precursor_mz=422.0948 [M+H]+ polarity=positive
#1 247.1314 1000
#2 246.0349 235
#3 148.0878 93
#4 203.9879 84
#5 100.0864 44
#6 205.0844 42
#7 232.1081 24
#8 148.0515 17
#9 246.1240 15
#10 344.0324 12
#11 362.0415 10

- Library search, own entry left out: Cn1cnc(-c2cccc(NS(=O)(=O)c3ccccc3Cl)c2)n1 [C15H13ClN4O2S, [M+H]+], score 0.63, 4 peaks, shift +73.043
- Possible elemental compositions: C26H16NO3P (+1.8 ppm), C19H20ClN3O4S (+2.9 ppm), C23H14F3N3S (+3.5 ppm), C19H21Cl2N5S (-4.6 ppm); 120 CHNOPSFCl formulas within 5 ppm
- Best-fit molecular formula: C19H20ClN3O4S
- What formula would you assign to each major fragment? 246.0349 C10H13ClNO2S+; 205.0844 C10H11N3O2+; 203.9879 C7H7ClNO2S+
- Which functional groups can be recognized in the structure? methoxy, sulfonamide, benzene ring, aryl chloride
- Tentative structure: COc1ccc(-c2noc(CN(C(C)C)S(=O)(=O)c3ccc(Cl)cc3)n2)cc1
- Which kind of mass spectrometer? Orbitrap ID-X
- Collision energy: NCE 15%
